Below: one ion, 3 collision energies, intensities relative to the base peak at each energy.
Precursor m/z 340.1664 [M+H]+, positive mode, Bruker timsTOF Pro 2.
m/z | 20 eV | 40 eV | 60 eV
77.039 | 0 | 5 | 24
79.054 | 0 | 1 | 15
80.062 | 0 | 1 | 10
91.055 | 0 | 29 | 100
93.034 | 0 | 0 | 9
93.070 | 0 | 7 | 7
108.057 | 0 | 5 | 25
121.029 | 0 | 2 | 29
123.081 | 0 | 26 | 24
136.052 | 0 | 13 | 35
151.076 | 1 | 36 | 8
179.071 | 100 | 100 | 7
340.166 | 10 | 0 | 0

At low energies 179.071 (C10H11O3+) dominates the spectrum; 91.055 (C7H7+) does so at high energies.
- For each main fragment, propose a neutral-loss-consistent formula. 179.071 C10H11O3+, 151.076 C9H11O2+, 123.081 C8H11O+, 91.055 C7H7+, 77.039 C6H5+
- Best-fit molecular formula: C19H21N3O3
- What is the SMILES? COc1cc(C(=O)N(CCC#N)Cc2ccccn2)cc(OC)c1C
